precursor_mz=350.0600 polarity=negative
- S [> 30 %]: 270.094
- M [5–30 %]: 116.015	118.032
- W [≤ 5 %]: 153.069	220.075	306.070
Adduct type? [M-H]-
Possible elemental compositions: C16H15FNO5P (+0.3 ppm), C20H14ClNO3 (+3.0 ppm), C9H22ClN3O5S2 (-4.7 ppm), C13H8F3N7O2 (-5.4 ppm); 115 CHNOPSFCl formulas within 10 ppm
Q: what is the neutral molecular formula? C20H14ClNO3
Which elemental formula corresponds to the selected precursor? C20H13ClNO3-
Give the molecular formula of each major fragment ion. 270.094 C19H12NO-, 118.032 C7H4NO-, 116.015 C7H2NO-
Can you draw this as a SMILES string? O=C(O)c1cc(NC(=O)c2ccccc2-c2ccccc2)ccc1Cl
MS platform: Bruker timsTOF Pro 2
Energy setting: 40 eV
Collision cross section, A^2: 180.8
